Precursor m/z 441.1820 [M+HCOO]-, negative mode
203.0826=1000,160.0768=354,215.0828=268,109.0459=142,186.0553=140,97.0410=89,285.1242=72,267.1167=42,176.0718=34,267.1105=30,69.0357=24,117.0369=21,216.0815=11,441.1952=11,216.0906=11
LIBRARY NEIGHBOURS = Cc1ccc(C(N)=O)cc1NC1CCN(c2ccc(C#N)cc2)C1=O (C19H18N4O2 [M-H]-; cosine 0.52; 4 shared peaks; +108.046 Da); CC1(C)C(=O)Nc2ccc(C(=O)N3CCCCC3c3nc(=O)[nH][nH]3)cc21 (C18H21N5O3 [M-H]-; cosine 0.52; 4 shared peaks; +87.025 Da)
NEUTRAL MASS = 396.1849
FORMULA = C23H25FN2O3
FRAGMENTS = 215.0828 C12H11N2O2-; 203.0826 C11H11N2O2-; 186.0553 C11H8NO2-; 160.0768 C10H10NO-; 109.0459 C7H6F-
GROUPS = alcohol; urea; benzene ring; piperidine; furan; aryl fluoride
SMILES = o1c(C(C)NC(=O)N2CCC(O)(Cc3ccc(F)cc3)CC2)cc2ccccc12
NAME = N-[(1S)-1-(1-benzofuran-2-yl)ethyl]-4-[(4-fluorophenyl)methyl]-4-hydroxypiperidine-1-carboxamide
INSTRUMENT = Bruker timsTOF Pro 2
COLLISION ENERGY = 40 eV
CCS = 209.8
